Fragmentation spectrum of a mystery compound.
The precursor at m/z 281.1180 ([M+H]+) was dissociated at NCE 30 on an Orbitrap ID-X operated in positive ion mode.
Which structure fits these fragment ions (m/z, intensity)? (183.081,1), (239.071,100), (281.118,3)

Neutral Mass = 280.1099
Precursor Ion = C18H17O3+
Fragments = 239.071 C15H11O3+
Neutral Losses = C3H6 (propene) to 239.071
Formula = C18H16O3
Rdbe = 11
Class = Phenylpropanoids and polyketides > Isoflavonoids > Isoflav-2-enes
Groups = benzene ring
Name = ipriflavone
Smiles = c1c(OC(C)C)ccc2c(=O)c(-c3ccccc3)coc12
